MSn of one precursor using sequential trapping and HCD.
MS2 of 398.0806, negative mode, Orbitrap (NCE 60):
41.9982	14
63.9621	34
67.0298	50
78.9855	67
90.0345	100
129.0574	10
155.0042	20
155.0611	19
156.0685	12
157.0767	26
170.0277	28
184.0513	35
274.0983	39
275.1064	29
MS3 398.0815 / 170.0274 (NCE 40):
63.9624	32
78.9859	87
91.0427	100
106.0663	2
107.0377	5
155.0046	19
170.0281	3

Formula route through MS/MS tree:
C19H16N3O5S-, minus C12H8N2O3 gives C7H8NO2S-
Question: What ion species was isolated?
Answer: [M-H]-
Question: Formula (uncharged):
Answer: C19H17N3O5S
Question: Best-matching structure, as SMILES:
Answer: CS(=O)(=O)c1cc(NC(=O)c2ccc(Cn3cccn3)cc2)cc(C(=O)O)c1
Question: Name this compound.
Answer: 3-methanesulfonyl-5-{4-[(1H-pyrazol-1-yl)methyl]benzamido}benzoic acid
